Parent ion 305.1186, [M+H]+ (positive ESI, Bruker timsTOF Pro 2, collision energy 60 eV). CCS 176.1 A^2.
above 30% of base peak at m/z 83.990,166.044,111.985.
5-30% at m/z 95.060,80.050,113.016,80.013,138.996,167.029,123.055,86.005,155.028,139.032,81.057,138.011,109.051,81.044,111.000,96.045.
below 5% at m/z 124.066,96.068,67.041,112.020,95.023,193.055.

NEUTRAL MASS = 304.1106
PRECURSOR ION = C13H17N6OS+
FRAGMENTS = 166.044 C7H8N3S+; 95.060 C5H7N2+; 80.050 C5H6N+
FORMULA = C13H16N6OS
RDBE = 9
GROUPS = secondary amine, pyrazole, pyrimidine
SMILES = CCc1nn2c(=O)cc(CNCCn3cccn3)nc2s1
